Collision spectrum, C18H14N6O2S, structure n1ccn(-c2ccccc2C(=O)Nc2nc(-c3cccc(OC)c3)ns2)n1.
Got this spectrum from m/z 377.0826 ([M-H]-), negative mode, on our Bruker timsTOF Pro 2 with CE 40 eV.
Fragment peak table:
mz[216.0233]=4
mz[189.0136]=23
mz[184.0513]=100
mz[183.0436]=7
Collision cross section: 192.8
